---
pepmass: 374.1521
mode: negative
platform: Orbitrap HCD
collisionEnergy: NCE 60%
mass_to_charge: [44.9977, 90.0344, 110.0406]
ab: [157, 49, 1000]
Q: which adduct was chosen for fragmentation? [M+HCOO]-. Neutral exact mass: 329.1540. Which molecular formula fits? C18H20FN3O2. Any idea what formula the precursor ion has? C19H21FN3O4-. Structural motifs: methoxy, aniline nitrogen, urea, benzene ring, pyrrolidine, aryl fluoride. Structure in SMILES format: Fc1cccc(NC(=O)NC2CCN(c3ccccc3OC)C2)c1.
